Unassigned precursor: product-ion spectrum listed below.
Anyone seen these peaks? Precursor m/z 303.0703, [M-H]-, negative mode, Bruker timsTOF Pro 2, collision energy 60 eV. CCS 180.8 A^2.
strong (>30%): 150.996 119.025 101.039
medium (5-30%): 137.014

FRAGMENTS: 150.996 C8H4ClO-, 119.025 C6H3N2O-, 101.039 C8H5-
FORMULA: C16H14ClFN2O
GROUPS: amide; benzene ring; pyridine; aryl fluoride; aryl chloride
SMILES: O=C(Nc1ccncc1F)C1(c2ccc(Cl)cc2)CCC1
